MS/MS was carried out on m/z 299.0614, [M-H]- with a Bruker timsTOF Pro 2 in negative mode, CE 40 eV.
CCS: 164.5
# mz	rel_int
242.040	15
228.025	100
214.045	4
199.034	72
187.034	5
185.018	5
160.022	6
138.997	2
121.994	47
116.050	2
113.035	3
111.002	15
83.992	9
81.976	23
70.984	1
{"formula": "C14H12N4O2S", "precursor_ion": "C14H11N4O2S-", "fragments": "242.040 C12H8N3OS-; 228.025 C11H6N3OS-; 214.045 C11H8N3S-", "groups": "amide, benzene ring, pyrimidine", "smiles": "CNC(=O)Cn1cnc2c(-c3ccccc3)nsc2c1=O"}
